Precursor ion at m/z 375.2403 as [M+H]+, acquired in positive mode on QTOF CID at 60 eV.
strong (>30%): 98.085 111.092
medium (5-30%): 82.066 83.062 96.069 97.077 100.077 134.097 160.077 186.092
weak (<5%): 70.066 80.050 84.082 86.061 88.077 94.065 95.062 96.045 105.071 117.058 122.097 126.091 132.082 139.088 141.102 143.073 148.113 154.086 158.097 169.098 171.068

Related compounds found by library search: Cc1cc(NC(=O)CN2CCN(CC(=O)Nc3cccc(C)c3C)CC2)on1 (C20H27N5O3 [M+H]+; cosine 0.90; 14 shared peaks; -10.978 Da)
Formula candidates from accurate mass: C20H30N4O3 (+3.3 ppm), C18H32F2N4S (+3.9 ppm), C10H28F2N10O3 (+4.4 ppm), C17H34N4O3S (-5.7 ppm); 31 CHNOPSFCl formulas within 10 ppm
Formula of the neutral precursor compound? C20H30N4O3
SMILES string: Cc1ccc(NC(=O)CN2CCN(CC(=O)N3CCOCC3)CC2)cc1C
